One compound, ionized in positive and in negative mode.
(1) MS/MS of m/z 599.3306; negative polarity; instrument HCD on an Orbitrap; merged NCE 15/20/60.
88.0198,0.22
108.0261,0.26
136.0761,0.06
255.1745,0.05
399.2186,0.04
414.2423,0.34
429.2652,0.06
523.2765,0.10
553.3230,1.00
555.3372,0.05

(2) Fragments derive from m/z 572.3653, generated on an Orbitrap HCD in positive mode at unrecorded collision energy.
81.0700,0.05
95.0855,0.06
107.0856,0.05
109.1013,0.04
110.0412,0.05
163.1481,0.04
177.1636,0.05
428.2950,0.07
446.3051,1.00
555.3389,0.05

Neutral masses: 554.3324 from 599.3306 as [M+HCOO]-, 554.3315 from 572.3653 as [M+NH4]+.
1. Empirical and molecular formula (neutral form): C33H44F2N2O3
2. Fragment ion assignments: from the [M+NH4]+ precursor, 446.3051 C30H40NO2+, 428.2950 C30H38NO+, 177.1636 C13H21+, 95.0855 C7H11+, 81.0700 C6H9+
3. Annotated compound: Omaveloxolone
4. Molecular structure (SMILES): CC1(C)CCC2(NC(=O)C(C)(F)F)CCC3(C)C(C(=O)C=C4C5(C)C=C(C#N)C(=O)C(C)(C)C5CCC43C)C2C1
